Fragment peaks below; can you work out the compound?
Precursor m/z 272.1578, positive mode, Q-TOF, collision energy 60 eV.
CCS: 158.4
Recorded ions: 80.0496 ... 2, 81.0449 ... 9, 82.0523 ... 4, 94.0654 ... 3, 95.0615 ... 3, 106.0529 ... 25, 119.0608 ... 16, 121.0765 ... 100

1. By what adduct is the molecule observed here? [M+H]+
2. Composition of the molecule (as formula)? C13H19F2N3O
3. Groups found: amide; imidazole
4. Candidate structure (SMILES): CC(C)N(CC(F)F)C(=O)C1CCn2ccnc2C1
